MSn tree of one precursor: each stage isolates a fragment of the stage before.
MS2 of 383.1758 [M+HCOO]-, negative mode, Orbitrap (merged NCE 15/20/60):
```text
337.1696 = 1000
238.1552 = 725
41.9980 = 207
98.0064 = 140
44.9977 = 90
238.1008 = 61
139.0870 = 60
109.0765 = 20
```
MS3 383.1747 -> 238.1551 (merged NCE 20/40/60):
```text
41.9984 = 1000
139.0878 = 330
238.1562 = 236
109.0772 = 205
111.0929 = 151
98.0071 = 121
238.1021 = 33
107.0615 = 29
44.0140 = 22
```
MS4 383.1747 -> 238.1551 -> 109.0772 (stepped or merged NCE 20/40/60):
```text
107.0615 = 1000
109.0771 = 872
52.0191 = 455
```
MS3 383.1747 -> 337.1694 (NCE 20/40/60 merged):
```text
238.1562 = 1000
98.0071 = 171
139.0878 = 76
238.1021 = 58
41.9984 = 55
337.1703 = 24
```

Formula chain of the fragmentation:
C17H27N4O4S- -(C5H7NO2S)-> C12H20N3O2- -(C6H11NO2)-> C6H9N2-
C17H27N4O4S- -(CH2O2)-> C16H25N4O2S-
- Elemental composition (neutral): C16H26N4O2S
- Translate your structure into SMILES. CC(C)(C)NC(=O)N1CCC(CNC(=O)Nc2cccs2)CC1
